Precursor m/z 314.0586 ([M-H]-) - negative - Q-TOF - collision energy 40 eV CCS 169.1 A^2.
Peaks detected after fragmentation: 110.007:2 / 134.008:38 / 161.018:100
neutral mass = 315.0653
candidate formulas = C15H16ClF2NS (-0.4 ppm), C13H12F3N3OS (+1.8 ppm), C13H15FNO5P (-4.2 ppm); 64 CHNOPSFCl formulas within 10 ppm
formula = C13H12F3N3OS
fragments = 161.018 C8H5N2S-
smiles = CC(NC(=O)CC(F)(F)F)c1nc(-c2ccncc2)cs1
